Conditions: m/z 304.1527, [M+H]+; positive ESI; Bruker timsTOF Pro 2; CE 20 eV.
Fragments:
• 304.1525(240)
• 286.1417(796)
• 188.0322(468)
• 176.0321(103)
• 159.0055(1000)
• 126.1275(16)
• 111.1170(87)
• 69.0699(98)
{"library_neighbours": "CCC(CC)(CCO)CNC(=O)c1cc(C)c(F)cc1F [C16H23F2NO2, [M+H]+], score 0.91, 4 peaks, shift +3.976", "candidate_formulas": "C12H21F4NO3 (-1.1 ppm), C15H20F3NO2 (+2.7 ppm), C18H17N5 (-9.8 ppm); 25 CHNOPSFCl formulas within 10 ppm", "formula": "C15H20F3NO2", "neutral_losses": "H2O (water) to 286.1417", "rdbe": "5", "smiles": "C(C(C)C)C(CCO)CNC(=O)c1cc(F)c(F)c(F)c1"}
